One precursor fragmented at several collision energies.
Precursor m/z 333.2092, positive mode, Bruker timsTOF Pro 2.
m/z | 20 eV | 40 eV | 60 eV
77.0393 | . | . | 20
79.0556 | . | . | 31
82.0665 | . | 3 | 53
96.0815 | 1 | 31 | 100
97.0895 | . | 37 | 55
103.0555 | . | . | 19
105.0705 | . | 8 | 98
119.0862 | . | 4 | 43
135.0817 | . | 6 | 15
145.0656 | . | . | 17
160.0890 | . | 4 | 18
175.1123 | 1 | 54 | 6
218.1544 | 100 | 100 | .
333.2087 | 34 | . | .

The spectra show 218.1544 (C14H20NO+) as the strongest signal at low energy, with 96.0815 (C6H10N+) taking its place at high energy.
{"adduct": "[M+H]+", "fragments": "218.1544 C14H20NO+; 175.1123 C12H15O+; 145.0656 C10H9O+; 135.0817 C9H11O+; 97.0895 C6H11N+; 96.0815 C6H10N+; 82.0665 C5H8N+", "formula": "C18H25FN4O", "name": "4-(2,6-dimethylphenoxy)-1-{[1-(2-fluoroethyl)-1H-1,2,4-triazol-5-yl]methyl}piperidine", "smiles": "Cc1cccc(C)c1OC1CCN(Cc2ncnn2CCF)CC1"}
